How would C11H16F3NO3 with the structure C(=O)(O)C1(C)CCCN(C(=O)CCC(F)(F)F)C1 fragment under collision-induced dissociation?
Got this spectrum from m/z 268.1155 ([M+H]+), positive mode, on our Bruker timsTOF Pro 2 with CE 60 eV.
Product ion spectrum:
68.050 <3>; 68.995 <4>; 70.066 <14>; 77.020 <35>; 79.055 <5>; 82.066 <8>; 83.074 <9>; 96.081 <5>; 97.026 <12>; 98.097 <100>; 125.022 <3>
CCS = 148.0
